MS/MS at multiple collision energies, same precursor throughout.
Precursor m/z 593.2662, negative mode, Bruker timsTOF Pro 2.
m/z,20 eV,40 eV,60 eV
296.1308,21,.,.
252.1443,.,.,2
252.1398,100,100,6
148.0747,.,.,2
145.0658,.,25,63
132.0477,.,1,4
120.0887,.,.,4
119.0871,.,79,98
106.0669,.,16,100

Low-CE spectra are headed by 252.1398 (C17H18NO-); high-CE spectra are headed by 106.0669 (C7H8N-).
1. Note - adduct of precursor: [2M-H]-
2. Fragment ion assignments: 296.1308 C18H18NO3-; 252.1398 C17H18NO-; 145.0658 C10H9O-; 119.0871 C9H11-; 106.0669 C7H8N-
3. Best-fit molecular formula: C18H19NO3
4. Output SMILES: Cc1ccc(C)c(CC(=O)Nc2cccc(CC(=O)O)c2)c1
5. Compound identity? 2-{3-[2-(2,5-dimethylphenyl)acetamido]phenyl}acetic acid
